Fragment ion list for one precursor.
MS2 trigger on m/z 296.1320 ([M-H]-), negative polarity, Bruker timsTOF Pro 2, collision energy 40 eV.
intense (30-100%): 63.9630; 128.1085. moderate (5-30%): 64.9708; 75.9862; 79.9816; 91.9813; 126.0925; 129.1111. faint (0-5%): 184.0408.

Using [M-H]-, the arithmetic 296.1320 + 1.0073 gives 297.1393 Da for M.
Formula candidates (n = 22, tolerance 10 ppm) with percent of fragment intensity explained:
C9H24N5O2PS +1.5 ppm, 96%
C15H23NO3S -2.0 ppm, 95%
C8H20FN7O2S +3.2 ppm, 95%
C12H24FNO4S -5.8 ppm, 95%
Candidate C15H23NO3S preferred (-2.0 ppm, RDBE 5); candidates such as C9H24N5O2PS achieve the same coverage only with more heteroatom kinds.
Identify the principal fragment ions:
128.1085 C7H14NO-, loss of C8H8O2S
126.0925 C7H12NO-, loss of C8H10O2S
91.9813 CH2NO2S-, loss of C14H20O
79.9816 H2NO2S-, loss of C15H20O
75.9862 CH2NOS-, loss of C14H20O2
64.9708 HO2S-, loss of C15H21NO
63.9630 O2S-, loss of C15H22NO
Annotated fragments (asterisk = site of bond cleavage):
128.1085 *NCC1(O)CCCCC1
126.0925 *NCC1(O)CCCCC1
79.9816 *NS(*)(=O)=O
Here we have N-[(1-hydroxycyclohexyl)methyl]-1-(2-methylphenyl)methanesulfonamide, C15H23NO3S, whose SMILES is c1(C)ccccc1CS(=O)(=O)NCC1(O)CCCCC1.
